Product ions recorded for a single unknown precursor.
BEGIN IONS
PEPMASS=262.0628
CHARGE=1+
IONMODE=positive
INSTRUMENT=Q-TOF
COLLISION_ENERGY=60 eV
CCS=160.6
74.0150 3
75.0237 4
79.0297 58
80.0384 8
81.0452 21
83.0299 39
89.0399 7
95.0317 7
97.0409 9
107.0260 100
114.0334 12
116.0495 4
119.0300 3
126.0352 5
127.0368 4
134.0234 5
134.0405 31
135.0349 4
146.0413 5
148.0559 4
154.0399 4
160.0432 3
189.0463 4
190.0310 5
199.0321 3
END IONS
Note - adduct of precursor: [M+H]+
exact_mass_neutral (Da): 261.0550
Assign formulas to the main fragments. 199.0321 C11H4FN2O+, 134.0234 C7H4NO2+, 126.0352 C6H5FNO+, 95.0317 C6H4F+, 81.0452 C4H5N2+
Composition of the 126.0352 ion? C6H5FNO+
Which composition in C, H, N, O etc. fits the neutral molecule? C12H8FN3O3
Groups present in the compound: carboxylic acid; amide; benzene ring; pyrimidine; aryl fluoride
Can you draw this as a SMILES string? O=C(Nc1ccc(F)c(C(=O)O)c1)c1cncnc1
